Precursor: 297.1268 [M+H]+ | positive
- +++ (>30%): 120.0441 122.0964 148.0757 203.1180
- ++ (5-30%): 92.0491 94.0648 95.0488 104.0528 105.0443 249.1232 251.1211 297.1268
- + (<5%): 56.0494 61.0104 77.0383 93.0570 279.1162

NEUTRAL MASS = 296.1195
FORMULA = C14H20N2O3S
FRAGMENTS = 203.1180 C12H15N2O+; 148.0757 C9H10NO+; 122.0964 C8H12N+; 120.0441 C7H6NO+; 92.0491 C6H6N+
SMILES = CCN(C(=O)NC(CCSC)C(=O)O)c1ccccc1
INSTRUMENT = Orbitrap ID-X
COLLISION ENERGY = merged NCE 15/20/60
